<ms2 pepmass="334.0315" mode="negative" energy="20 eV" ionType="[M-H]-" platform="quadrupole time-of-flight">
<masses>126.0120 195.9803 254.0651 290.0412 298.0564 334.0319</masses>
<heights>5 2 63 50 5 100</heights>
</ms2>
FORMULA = C16H14ClNO3S
FRAGMENTS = 290.0412 C15H13ClNOS-, 254.0651 C15H12NOS-, 126.0120 C6H5ClN-
RDBE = 10
SMILES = O=C(O)c1ccc(Cl)c(NC(=O)c2cc3c(s2)CCCC3)c1
NAME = 4-chloro-3-(4,5,6,7-tetrahydro-1-benzothiophene-2-amido)benzoic acid
